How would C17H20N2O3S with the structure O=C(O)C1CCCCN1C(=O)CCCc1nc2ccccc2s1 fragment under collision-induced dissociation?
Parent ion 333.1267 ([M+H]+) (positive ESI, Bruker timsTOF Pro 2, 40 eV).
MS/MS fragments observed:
LOW (below 5%) at m/z 130.0875.
MID (5-30%) at m/z 84.0816	148.0226.
HIGH (above 30% of base peak) at m/z 176.0543	204.0485.
Ion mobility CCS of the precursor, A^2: 175.6
